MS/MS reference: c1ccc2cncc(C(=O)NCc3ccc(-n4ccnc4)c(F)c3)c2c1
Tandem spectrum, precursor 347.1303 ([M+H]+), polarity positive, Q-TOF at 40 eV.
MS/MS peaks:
347.131,100%
176.075,52%
175.068,41%
148.056,19%
156.045,6%
130.065,5%
190.078,5%
218.072,5%
128.050,5%
129.058,4%
158.061,4%
173.072,3%
163.067,3%
156.069,3%
